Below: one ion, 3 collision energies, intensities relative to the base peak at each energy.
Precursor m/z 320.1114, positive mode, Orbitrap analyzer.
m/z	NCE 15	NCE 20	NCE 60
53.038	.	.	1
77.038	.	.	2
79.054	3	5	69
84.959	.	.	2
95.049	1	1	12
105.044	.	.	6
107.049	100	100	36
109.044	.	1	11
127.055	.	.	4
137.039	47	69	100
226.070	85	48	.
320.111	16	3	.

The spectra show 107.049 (C7H7O+) as the strongest signal at low energy, with 137.039 (C8H6FO+) taking its place at high energy.
Anyone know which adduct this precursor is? [M+H]+. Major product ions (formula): 226.070 C11H13FNOS+; 137.039 C8H6FO+; 109.044 C7H6F+; 107.049 C7H7O+; 95.049 C6H7O+; 79.054 C6H7+. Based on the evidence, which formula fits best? C17H18FNO2S. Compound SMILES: Cc1ccc(C(=O)N2CCSC(c3ccco3)CC2)cc1F.
